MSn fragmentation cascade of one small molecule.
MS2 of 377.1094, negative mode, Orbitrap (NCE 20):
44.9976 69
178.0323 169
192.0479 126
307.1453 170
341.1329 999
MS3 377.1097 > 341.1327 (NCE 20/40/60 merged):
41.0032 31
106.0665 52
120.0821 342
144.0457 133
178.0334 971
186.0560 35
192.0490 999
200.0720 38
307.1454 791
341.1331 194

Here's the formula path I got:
C19H22ClN2O2S- -(ClH)-> C19H21N2O2S-
adduct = [M+Cl]-
formula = C19H22N2O2S
smiles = CCc1ccccc1NC(=O)CSCC(=O)Nc1ccc(C)cc1
